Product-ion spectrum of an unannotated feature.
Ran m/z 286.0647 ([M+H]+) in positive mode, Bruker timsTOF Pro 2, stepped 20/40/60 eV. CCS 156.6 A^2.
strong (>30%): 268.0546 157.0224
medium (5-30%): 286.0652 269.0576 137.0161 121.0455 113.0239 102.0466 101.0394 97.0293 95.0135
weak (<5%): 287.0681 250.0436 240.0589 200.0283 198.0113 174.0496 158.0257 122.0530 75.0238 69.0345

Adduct [M+H]+ -> M = 286.0647 - 1.0073 = 285.0574 Da
How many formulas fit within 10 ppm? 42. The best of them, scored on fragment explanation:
C8H10F3N3O5 +0.6 ppm, 81%
C13H13ClFNO3 +2.2 ppm, 92%
C12H13FNO4P +2.8 ppm, 93%
C7H14ClFN5O2P +5.8 ppm, 91%
The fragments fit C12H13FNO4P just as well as C13H13ClFNO3, but the true formula is C13H13ClFNO3 (+2.2 ppm, RDBE 7).
Main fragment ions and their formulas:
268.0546 C13H12ClFNO2+, loss of water (H2O)
250.0436 C13H10ClFNO+, loss of two waters (H4O2)
157.0224 C8H7ClF+, loss of C5H7NO3
121.0455 C8H6F+, loss of C5H8ClNO3
113.0239 C5H5O3+, loss of C8H9ClFN
Putative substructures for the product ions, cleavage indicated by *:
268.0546 *C(=O)C1(C(=O)NCCc2c(F)cccc2Cl)CC1
157.0224 *CCc1c(F)cccc1Cl
121.0455 *CCc1c(*)cccc1F
113.0239 *C(=O)C1(C(=O)O)CC1
Match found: C13H13ClFNO3 / O=C(O)C1(C(=O)NCCc2c(F)cccc2Cl)CC1
